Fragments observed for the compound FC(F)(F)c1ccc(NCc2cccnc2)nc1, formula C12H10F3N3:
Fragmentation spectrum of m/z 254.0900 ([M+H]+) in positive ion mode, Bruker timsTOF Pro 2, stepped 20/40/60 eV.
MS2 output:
strong (>30%): 254.0914 [C12H11F3N3+] / 234.0846 [C12H10F2N3+]
medium (5-30%): 214.0784 [C12H9FN3+] / 93.0581 [C6H7N+] / 92.0504 [C6H6N+]
weak (<5%): 237.0648 [C12H8F3N2+] / 187.0672 / 175.0486 [C7H6F3N2+] / 146.0220 [C6H3F3N+] / 80.0504 [C5H6N+]
Collision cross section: 157.1
